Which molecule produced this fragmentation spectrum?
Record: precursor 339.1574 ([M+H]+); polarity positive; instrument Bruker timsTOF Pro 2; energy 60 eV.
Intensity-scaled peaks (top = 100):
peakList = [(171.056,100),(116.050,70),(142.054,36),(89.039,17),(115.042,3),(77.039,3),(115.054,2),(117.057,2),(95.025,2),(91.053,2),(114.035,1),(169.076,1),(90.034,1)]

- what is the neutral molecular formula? C17H18N6O2
- Canonical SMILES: COC1CC(c2ncn[nH]2)N(C(=O)c2ccn(-c3ccccc3)n2)C1
